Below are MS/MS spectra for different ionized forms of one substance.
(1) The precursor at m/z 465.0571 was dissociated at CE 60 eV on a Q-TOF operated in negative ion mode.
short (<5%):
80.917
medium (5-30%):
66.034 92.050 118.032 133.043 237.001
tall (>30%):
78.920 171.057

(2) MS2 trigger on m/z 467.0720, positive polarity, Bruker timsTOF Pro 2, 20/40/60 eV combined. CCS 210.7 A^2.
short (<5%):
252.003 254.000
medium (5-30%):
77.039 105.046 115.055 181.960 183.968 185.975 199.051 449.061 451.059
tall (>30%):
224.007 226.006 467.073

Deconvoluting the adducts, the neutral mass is 466.0644 from 465.0571 as [M-H]-, 466.0647 from 467.0720 as [M+H]+.
{"formula": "C22H19BrN4O3", "fragments": "from the [M+H]+ precursor, 224.007 C10H11BrN+; 199.051 C11H7N2O2+; 181.960 C7H5BrN+; 115.055 C9H7+; 77.039 C6H5+", "name": "N-[1-(4-bromophenyl)-2-oxopiperidin-3-yl]-6-oxo-1-phenyl-1,6-dihydropyridazine-3-carboxamide", "smiles": "O=C(NC1CCCN(c2ccc(Br)cc2)C1=O)c1ccc(=O)n(-c2ccccc2)n1"}
